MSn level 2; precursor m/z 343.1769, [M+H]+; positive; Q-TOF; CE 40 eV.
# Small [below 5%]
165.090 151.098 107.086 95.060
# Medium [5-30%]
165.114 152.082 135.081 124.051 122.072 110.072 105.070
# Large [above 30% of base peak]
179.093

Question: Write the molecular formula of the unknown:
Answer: C18H22N4O3
Question: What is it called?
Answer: 4-[2-(2,5-dimethylphenoxy)acetyl]-1-(1-methyl-1H-pyrazol-4-yl)piperazin-2-one
Question: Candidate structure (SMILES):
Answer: Cc1ccc(C)c(OCC(=O)N2CCN(c3cnn(C)c3)C(=O)C2)c1
